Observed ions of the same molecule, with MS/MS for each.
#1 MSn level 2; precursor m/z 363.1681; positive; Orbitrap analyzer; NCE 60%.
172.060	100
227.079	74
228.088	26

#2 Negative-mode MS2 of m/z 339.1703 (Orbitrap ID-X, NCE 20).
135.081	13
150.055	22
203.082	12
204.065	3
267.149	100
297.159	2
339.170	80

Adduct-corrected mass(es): 340.1789 from 363.1681 as [M+Na]+, 340.1776 from 339.1703 as [M-H]-.
Question: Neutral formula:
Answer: C20H24N2O3
Question: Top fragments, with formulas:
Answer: from the [M-H]- precursor, 267.149 C17H19N2O-, 204.065 C11H10NO3-, 203.082 C11H11N2O2-, 135.081 C9H11O-
Question: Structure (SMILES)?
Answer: c1cc(NC(C)=O)cc(NC(=O)C(C)Oc2ccc(C(C)C)cc2)c1
Question: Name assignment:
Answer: N-[3-(acetylamino)phenyl]-2-(4-isopropylphenoxy)propanamide
